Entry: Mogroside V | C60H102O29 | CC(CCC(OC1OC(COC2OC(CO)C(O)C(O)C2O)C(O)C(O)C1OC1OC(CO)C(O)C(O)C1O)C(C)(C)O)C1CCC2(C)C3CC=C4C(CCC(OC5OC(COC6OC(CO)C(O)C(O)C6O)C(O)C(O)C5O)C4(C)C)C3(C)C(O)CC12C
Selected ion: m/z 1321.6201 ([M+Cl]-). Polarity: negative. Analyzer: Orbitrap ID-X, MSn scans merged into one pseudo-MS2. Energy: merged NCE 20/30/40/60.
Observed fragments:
High, >30%: 59.0136 [C2H3O2-] 71.0134 [C3H3O2-] 89.0243 [C3H5O3-] 101.0240 [C4H5O3-] 113.0240 [C5H5O3-] 179.0555 [C6H11O6-]
